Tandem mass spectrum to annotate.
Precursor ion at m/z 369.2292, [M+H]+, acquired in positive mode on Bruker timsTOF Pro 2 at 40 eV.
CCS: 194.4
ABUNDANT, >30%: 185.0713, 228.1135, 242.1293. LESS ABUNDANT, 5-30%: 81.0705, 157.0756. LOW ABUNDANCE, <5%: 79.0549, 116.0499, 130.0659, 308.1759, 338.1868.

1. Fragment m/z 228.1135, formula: C13H14N3O+
2. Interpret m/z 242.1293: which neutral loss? C7H13NO
3. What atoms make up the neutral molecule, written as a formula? C21H28N4O2
4. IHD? 10
5. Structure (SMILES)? Cc1ccn(-c2ccc(C(=O)N3CCN(C)C4(CCOCC4)CC3)cc2)n1
